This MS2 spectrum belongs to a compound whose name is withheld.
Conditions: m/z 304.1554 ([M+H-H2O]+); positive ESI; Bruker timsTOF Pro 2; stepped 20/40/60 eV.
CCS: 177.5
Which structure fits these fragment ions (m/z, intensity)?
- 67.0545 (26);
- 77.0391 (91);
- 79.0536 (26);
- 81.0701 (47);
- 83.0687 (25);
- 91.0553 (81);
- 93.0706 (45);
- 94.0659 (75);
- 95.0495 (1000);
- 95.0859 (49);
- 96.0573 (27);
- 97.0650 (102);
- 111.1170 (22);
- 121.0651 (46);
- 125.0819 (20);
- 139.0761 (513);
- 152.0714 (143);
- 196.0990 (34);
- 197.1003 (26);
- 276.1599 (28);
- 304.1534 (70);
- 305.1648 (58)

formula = C17H23NO5
smiles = C(=O)(O)C(CNC(=O)COc1ccccc1C)C1CCOCC1
